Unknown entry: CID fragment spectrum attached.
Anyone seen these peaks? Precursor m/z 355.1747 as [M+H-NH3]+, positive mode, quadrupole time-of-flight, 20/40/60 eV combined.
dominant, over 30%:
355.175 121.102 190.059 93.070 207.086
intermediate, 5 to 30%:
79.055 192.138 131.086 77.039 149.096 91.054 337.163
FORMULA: C17H24F3N5O
GROUPS: amide; primary amine; pyrimidine; trifluoromethyl
SMILES: NC1C2CCCC1CC(C(=O)NCCNc1nccc(C(F)(F)F)n1)C2
